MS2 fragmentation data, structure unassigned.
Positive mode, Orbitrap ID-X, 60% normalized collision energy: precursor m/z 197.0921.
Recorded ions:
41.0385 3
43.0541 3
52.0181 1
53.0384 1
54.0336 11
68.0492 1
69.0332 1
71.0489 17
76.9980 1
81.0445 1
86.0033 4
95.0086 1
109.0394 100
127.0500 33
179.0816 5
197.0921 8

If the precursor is [M+H]+, then M = 197.0921 - 1.0073 = 196.0848 Da.
There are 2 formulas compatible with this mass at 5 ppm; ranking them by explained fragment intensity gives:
C9H12N2O3 +0.2 ppm, 97%
C7H14F2N2S +1.3 ppm, 11%
C9H12N2O3 explains m/z 109.0394 as C5H5N2O+, a fragment for which C7H14F2N2S has no subformula.
Formula C9H12N2O3 matches the most product ion signal (+0.2 ppm, 5 rings plus double bonds).
Fragment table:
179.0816 C9H11N2O2+, loss of water (H2O)
127.0500 C5H7N2O2+, loss of C4H6O
109.0394 C5H5N2O+, loss of C4H8O2
71.0489 C4H7O+, loss of C5H6N2O2
43.0541 C3H7+, loss of C6H6N2O3
Observed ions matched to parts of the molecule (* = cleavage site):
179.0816 *C(=O)c1cc(C2CCCO2)n(C)n1
127.0500 *c1cc(C(=O)O)nn1C
109.0394 *C(=O)c1cc(*)n(C)n1
71.0489 *C1CCCO1
This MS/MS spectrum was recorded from C(=O)(O)c1cc(C2CCCO2)n(C)n1, which has the formula C9H12N2O3.
